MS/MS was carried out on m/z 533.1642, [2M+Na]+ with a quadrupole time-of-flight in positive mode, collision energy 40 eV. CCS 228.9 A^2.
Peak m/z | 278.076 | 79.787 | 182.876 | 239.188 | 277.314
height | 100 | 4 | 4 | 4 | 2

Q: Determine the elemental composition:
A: C11H9N7O
Q: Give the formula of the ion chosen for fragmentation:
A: C22H18N14NaO2+
